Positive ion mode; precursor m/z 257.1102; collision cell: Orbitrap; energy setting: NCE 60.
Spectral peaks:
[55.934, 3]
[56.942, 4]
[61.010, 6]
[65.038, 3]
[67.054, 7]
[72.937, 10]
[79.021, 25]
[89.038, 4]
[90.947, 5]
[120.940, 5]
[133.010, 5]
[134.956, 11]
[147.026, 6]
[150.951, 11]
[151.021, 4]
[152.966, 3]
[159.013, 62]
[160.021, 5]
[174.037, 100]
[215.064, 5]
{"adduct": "[M+H-H2O]+", "formula": "C15H18N2OS", "smiles": "CN(C(=O)c1cc2ccccc2s1)C(CN)C1CC1"}
